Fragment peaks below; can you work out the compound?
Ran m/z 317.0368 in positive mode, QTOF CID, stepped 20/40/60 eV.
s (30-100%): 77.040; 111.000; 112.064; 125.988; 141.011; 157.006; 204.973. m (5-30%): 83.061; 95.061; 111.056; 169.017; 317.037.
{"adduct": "[M+H]+", "formula": "C12H13ClN2O4S", "smiles": "C(Cc1cnoc1)NS(=O)(=O)c1ccc(OC)c(Cl)c1"}
